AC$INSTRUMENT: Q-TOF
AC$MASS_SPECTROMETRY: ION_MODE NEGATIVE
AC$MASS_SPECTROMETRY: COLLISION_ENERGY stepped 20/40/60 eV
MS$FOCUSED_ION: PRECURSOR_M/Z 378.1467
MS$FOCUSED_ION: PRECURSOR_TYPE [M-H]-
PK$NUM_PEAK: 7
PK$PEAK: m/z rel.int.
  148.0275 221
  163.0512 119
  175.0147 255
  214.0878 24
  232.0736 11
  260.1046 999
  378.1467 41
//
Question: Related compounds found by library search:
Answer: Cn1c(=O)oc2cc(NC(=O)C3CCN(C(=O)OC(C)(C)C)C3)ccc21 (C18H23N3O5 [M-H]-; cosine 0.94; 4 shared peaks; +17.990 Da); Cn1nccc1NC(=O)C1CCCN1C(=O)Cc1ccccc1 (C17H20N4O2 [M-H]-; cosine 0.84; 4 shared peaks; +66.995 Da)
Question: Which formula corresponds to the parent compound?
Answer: C21H21N3O4
Question: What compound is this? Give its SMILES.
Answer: Cn1c(=O)oc2cc(NC(=O)C3CCCN3C(=O)Cc3ccccc3)ccc21
Question: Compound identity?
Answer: N-(3-methyl-2-oxo-2,3-dihydro-1,3-benzoxazol-6-yl)-1-(2-phenylacetyl)pyrrolidine-2-carboxamide
